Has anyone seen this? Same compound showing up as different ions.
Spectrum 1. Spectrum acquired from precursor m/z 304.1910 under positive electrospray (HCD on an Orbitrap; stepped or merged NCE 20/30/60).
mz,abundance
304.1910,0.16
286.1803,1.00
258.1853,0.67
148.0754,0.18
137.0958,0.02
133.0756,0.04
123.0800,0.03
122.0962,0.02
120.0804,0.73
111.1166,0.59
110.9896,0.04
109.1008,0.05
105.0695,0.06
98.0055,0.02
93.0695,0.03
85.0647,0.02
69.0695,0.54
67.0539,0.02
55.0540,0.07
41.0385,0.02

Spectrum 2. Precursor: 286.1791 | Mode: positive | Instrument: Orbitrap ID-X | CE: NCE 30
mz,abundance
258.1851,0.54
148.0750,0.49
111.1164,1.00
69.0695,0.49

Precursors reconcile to 303.1837 from 304.1910 as [M+H]+, 303.1824 from 286.1791 as [M+H-H2O]+.
Q: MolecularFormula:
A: C18H25NO3
Q: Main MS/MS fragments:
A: from the [M+H-H2O]+ precursor, 258.1851 C17H24NO+; 148.0750 C9H10NO+; 111.1164 C8H15+; 69.0695 C5H9+
Q: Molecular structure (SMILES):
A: Cc1ccc(NC(=O)C2CCC(C)(C(=O)O)C2(C)C)cc1C
